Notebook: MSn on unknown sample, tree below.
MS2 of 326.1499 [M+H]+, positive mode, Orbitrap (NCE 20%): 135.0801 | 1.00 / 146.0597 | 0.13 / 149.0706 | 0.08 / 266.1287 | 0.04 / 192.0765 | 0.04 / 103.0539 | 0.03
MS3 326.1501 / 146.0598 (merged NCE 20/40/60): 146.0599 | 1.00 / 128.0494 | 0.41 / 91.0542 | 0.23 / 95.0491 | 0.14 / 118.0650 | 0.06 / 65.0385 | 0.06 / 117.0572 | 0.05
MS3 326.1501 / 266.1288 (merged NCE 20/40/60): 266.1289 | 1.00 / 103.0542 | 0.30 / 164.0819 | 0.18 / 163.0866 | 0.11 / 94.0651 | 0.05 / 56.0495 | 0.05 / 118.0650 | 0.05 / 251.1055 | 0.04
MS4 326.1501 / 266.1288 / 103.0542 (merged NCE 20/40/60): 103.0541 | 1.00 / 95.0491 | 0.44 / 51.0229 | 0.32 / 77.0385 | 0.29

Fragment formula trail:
C18H20N3O3+, minus C2H4O2 gives C16H16N3O+, minus C8H9N3O gives C8H7+
FORMULA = C18H19N3O3
SMILES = c1ccc(C(C)(OC)c2nc(-c3ccc(C)n(C)c3=O)no2)cc1
